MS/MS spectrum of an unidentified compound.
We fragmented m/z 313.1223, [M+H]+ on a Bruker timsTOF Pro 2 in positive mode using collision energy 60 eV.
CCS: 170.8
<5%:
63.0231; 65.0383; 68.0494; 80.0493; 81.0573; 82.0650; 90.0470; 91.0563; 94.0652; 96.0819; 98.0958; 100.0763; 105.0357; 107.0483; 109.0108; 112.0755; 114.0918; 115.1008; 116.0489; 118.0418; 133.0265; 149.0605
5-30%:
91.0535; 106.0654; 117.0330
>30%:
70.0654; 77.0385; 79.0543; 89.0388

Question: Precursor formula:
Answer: C14H21N2O4S+
Question: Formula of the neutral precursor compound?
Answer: C14H20N2O4S
Question: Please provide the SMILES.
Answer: Cc1ccc(S(=O)(=O)N2CC(C)OC(C)C2)cc1C(N)=O
